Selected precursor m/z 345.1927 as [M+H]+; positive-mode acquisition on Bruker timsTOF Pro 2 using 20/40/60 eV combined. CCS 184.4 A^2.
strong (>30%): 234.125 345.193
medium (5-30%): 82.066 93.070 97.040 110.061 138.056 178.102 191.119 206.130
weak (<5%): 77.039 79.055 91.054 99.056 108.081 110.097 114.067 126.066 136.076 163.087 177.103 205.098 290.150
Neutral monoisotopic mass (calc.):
344.1848
Any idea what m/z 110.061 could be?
C6H8NO+
Name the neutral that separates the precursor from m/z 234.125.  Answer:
C6H9NO
Identify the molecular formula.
C18H24N4O3
Groups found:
amide, pyrrolidine
Report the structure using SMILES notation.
CCc1nnc(C23CCCC2CN(C(=O)c2oc(CC)nc2C)C3)o1
